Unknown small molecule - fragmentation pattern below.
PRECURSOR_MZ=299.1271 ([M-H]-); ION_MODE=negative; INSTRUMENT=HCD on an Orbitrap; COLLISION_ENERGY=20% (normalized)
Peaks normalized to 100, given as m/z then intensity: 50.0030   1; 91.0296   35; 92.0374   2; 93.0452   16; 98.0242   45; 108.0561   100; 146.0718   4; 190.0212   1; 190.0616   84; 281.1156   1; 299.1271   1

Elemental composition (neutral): C14H16N6O2
Structure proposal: O=C(CCC(=O)NN=Cc1ccc[nH]1)NN=Cc1ccc[nH]1
Common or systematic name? N'1,N'4-bis(1H-pyrrol-2-ylmethylene)succinohydrazide
